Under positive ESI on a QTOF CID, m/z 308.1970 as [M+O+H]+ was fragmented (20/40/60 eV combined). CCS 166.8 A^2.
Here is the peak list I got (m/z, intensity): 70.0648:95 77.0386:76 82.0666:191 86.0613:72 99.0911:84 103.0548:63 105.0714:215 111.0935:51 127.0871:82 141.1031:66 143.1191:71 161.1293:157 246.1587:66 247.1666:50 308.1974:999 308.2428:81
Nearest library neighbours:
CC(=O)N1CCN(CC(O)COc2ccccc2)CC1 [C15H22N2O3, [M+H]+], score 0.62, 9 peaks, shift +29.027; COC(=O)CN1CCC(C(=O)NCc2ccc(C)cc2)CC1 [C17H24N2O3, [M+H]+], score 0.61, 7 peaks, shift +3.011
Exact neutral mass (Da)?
291.1947
Which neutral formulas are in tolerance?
C16H25N3O2 (+0.5 ppm), C11H26ClN7 (+3.4 ppm), C9H22FN9O (+5.7 ppm), C15H30ClNO2 (-5.8 ppm); 9 CHNOPSFCl formulas within 10 ppm
Provide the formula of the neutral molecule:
C16H25N3O2
Signature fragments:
77.0386 = phenyl
Can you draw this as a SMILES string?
CC(O)CN1CCN(C(=O)NCCc2ccccc2)CC1
